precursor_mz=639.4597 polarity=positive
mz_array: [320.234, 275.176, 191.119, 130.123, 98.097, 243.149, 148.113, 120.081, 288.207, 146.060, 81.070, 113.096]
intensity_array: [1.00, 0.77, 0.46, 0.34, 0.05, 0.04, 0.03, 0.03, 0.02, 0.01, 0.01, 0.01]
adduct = [2M+H]+
formula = C18H29N3O2
smiles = COC1CCCCC1NC(=O)NCc1ccc(CN(C)C)cc1
instrument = Bruker timsTOF Pro 2
collision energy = 40 eV
ccs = 257.4
